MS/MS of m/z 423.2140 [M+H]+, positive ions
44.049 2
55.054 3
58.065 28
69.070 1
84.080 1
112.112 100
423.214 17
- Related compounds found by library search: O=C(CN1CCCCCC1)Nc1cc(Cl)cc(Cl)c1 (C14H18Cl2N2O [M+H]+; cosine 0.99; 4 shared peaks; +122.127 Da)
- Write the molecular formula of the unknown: C22H26N6O3
- Putative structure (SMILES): C1CCCN(CC(=O)Nc2ccc(NC(=O)Cn3nc4ccccn4c3=O)cc2)CC1
- Instrument: Orbitrap ID-X
- Energy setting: merged NCE 20/30/60
